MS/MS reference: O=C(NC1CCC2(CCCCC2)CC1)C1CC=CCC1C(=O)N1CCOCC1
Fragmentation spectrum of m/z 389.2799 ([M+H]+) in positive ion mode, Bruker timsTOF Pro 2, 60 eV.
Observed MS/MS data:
big peaks, over 30%:
70.029 [C3H4NO+], 81.070 [C6H9+], 95.086 [C7H11+], 114.056 [C5H8NO2+]
mid-size peaks, 5 to 30%:
67.055 [C5H7+], 77.039 [C6H5+], 79.055 [C6H7+], 83.086 [C6H11+], 107.050 [C7H7O+], 109.102 [C8H13+], 124.077 [C7H10NO+], 152.071 [C8H10NO2+], 168.066 [C8H10NO3+], 194.117 [C11H16NO2+], 222.113 [C12H16NO3+]
small peaks, up to 5%:
69.070 [C5H9+], 88.076 [C4H10NO+], 93.070 [C7H9+], 96.045 [C5H6NO+]
